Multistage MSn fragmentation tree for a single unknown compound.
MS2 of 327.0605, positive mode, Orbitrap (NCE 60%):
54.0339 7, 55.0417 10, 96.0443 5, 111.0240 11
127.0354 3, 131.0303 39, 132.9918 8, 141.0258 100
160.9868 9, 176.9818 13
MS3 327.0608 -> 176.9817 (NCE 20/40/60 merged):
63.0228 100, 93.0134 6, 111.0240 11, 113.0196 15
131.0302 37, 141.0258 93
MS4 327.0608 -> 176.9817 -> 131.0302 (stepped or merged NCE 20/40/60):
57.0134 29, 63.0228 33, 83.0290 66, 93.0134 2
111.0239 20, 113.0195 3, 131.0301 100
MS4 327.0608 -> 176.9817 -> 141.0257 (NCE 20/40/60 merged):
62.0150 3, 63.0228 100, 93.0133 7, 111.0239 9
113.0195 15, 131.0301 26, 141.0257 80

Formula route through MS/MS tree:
C14H13F2N2O3S+ -(C8H10N2O)-> C6H3F2O2S+
ADDUCT: [M+H]+
FORMULA: C14H12F2N2O3S
SMILES: O=S(=O)(c1cc(F)cc(F)c1)N1CC(Oc2ccncc2)C1
